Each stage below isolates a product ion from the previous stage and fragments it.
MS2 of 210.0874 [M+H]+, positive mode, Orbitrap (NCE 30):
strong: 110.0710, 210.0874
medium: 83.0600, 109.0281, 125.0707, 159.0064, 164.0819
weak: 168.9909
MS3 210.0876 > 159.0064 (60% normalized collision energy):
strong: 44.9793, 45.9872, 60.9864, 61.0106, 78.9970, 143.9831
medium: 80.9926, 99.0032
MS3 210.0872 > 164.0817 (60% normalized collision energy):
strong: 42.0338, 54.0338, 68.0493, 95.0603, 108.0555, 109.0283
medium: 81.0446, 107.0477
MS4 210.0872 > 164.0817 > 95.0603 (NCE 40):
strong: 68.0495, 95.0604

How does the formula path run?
C9H12N3O3+ -(C2H11O)-> C7HN3O2+
C9H12N3O3+ -(CH2O2)-> C8H10N3O+ -(C3H3NO)-> C5H7N2+
Question: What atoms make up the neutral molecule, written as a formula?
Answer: C9H11N3O3
Question: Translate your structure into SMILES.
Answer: Cn1cc(N2CC(C(=O)O)CC2=O)cn1
